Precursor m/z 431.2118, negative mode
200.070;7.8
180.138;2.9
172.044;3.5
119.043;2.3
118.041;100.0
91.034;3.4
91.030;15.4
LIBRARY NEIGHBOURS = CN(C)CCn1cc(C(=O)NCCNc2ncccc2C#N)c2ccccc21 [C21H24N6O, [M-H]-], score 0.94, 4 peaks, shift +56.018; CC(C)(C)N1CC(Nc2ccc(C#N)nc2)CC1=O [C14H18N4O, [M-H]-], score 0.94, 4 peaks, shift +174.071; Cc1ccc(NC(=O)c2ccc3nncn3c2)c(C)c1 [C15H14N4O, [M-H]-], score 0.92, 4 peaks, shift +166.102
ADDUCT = [M+HCOO]-
CANDIDATE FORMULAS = C21H30N4OS (-1.1 ppm), C13H29ClF2N8O (+3.9 ppm), C18H31FN4O2S (-4.1 ppm), C13H26F4N8O (-7.7 ppm), C16H30N6O3S (+9.3 ppm); 63 CHNOPSFCl formulas within 10 ppm
FORMULA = C21H30N4OS
FRAGMENTS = 118.041 C6H4N3-
RDBE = 9
SMILES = CSCCC(NC(=O)C1CCC2CCCCC2C1)c1nnc2ccccn12
INSTRUMENT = Bruker timsTOF Pro 2
COLLISION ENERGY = 60 eV
CCS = 207.7
